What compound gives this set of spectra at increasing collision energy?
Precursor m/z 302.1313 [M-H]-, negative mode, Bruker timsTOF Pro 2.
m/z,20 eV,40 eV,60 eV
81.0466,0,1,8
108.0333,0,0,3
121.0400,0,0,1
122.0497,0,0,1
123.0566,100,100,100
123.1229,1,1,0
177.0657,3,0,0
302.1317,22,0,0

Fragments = 123.0566 C6H7N2O-
Formula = C16H18FN3O2
Smiles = Cc1ccc(F)cc1NC(=O)CCn1cnc(C)c(C)c1=O
